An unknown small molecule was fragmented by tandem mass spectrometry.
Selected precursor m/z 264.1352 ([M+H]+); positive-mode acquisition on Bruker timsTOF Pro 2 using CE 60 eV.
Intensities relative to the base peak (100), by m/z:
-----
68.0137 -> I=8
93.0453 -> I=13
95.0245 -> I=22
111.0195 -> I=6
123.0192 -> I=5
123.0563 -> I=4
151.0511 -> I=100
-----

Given [M+H]+, one obtains M = 264.1352 - 1.0073 = 263.1279 Da.
Tolerance 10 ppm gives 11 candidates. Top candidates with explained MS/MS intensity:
C13H17N3O3 +3.5 ppm, 100%
C11H19F2N3S +4.4 ppm, 8%
C11H14FN7 -5.9 ppm, 8%
C8H18ClN7O +6.8 ppm, 75%
C7H18N7O2P +7.5 ppm, 34%
Looks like C13H17N3O3 is the answer: fragments fit, +3.5 ppm, RDBE 7.
Explained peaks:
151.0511 C7H7N2O2+, loss of C6H11NO
123.0563 C6H7N2O+, loss of C7H11NO2
123.0192 C5H3N2O2+, loss of C8H15NO
111.0195 C4H3N2O2+, loss of C9H15NO
95.0245 C4H3N2O+, loss of C9H15NO2
93.0453 C5H5N2+, loss of C8H13NO3
68.0137 C3H2NO+, loss of C10H16N2O2
Proposed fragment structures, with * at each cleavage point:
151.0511 *C(=O)c1cc2n(n1)CCCO2
123.0563 *c1cc2n(n1)CCCO2
All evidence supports C13H17N3O3 with the connectivity O=C(c1cc2n(n1)CCCO2)N1CCOCC12CC2.
